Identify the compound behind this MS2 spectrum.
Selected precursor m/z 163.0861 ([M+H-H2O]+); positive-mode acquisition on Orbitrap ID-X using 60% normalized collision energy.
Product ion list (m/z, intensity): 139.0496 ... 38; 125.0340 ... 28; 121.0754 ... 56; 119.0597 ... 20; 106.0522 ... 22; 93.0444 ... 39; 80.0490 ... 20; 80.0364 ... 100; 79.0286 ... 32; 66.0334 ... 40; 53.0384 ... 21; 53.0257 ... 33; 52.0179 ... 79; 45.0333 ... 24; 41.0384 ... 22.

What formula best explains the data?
C9H12N2O2
Structural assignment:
CC1CCCc2nc(C(=O)O)cn21
